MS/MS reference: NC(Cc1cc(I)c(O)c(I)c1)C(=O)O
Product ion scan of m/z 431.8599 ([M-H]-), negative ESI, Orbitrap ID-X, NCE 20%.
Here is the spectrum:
Major (above 30% of base peak)	126.9043 [I-]
Moderate (5-30%)	431.8592 [C9H8I2NO3-] / 259.9567 [C8H7INO-]
Minor (below 5%)	370.8425 [C8H5I2O-]
